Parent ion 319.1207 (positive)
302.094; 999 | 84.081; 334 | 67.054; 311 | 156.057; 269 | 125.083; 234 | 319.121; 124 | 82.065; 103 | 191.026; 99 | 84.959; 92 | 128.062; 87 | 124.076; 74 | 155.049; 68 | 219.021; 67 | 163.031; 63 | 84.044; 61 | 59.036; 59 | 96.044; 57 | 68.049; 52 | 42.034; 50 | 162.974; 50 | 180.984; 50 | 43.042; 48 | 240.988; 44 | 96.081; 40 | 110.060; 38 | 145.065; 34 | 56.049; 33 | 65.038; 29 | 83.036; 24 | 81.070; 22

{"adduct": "[M+H]+", "candidate_formulas": "C17H19ClN2O2 (-0.3 ppm), C16H19N2O3P (+0.3 ppm), C14H23Cl2F3 (+1.7 ppm), C13H20FN2O4P (-3.3 ppm); 26 CHNOPSFCl formulas within 5 ppm", "formula": "C17H19ClN2O2", "fragments": "302.094 C17H17ClNO2+; 84.081 C5H10N+; 67.054 C5H7+", "smiles": "NC(CNC(=O)COc1ccc(Cl)c2ccccc12)C1CC1", "instrument": "Orbitrap ID-X", "collision_energy": "NCE 15/20/60 merged"}
